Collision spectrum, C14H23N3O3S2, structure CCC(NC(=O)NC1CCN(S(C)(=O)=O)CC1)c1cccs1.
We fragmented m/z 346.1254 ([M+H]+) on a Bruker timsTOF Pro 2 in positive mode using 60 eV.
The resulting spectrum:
strong (>30%): 97.0109 [C5H5S+]
medium (5-30%): 84.0807 [C5H10N+] 91.0543 99.0069 125.0421 [C7H9S+]
weak (<5%): 79.0542 81.0700
